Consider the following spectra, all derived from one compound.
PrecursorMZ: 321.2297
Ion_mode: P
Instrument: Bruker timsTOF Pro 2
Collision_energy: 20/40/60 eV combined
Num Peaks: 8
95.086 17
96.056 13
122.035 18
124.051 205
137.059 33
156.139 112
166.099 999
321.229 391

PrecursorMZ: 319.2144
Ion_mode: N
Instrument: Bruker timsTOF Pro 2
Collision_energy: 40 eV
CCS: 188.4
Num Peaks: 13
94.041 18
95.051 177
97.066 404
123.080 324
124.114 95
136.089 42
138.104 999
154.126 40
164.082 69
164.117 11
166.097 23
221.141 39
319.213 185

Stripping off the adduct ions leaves 320.2224 from 321.2297 as [M+H]+; 320.2217 from 319.2144 as [M-H]-.
Give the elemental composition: C17H28N4O2. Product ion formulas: from the [M+H]+ precursor, 166.099 C8H12N3O+; 156.139 C9H18NO+; 137.059 C8H9O2+; 124.051 C5H6N3O+. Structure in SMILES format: CCCc1cc(NC(=O)N2CCOC3(CCCCC3)C2)n(C)n1.
